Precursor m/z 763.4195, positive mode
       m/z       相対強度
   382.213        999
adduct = [2M+H]+
formula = C22H27N3O3
precursor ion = C44H55N6O6+
fragments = 382.213 C22H28N3O3+
instrument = Bruker timsTOF Pro 2
collision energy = 20 eV
ccs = 270.6
